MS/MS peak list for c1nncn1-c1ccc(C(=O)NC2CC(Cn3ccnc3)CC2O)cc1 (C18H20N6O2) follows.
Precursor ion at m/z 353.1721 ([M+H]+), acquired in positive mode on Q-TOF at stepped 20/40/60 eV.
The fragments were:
**dominant, > 30 %** 172.051, 353.173
**intermediate, 5–30 %** 69.045, 79.055, 90.034, 97.065, 117.045, 145.040, 189.077, 285.135, 326.162
**minor, ≤ 5 %** 77.039, 96.081, 267.124
Ion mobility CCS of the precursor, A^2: 198.6
